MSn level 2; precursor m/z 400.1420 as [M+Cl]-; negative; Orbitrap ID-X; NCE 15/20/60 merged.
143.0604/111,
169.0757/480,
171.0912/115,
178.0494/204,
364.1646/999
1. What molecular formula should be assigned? C21H23N3O3
2. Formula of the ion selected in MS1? C21H23ClN3O3-
3. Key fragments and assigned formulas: 364.1646 C21H22N3O3-; 178.0494 C9H8NO3-; 171.0912 C11H11N2-; 143.0604 C9H7N2-
4. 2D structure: COC(=O)c1cc(CNC(C)c2ncc(-c3ccccc3)[nH]2)ccc1OC
